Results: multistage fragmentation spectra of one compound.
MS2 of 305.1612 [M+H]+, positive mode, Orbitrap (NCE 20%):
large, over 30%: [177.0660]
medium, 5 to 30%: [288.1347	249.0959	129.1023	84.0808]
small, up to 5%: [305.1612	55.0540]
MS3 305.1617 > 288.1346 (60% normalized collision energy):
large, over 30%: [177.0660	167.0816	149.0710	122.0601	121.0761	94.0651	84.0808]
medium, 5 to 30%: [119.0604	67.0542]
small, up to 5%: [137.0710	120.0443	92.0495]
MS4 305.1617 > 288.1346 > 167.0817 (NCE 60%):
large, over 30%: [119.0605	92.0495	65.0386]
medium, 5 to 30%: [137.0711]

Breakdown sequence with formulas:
C15H21N4O3+ -(H3N)-> C15H18N3O3+ -(C7H7NO)-> C8H11N2O2+
FORMULA	C15H20N4O3
SMILES	NC(=O)C1CCCCN1C(=O)Cn1cnc2c(c1=O)CCC2
